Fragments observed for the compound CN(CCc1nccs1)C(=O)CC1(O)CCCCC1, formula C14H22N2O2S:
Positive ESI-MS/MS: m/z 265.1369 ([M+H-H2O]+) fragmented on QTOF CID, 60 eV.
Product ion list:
- STRONG (over 30%): 100.022 [C4H6NS+] 112.022 [C5H6NS+]
- MEDIUM (5 to 30%): 67.054 [C5H7+] 77.039 93.070 [C7H9+] 95.085 [C7H11+]
CCS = 161.8
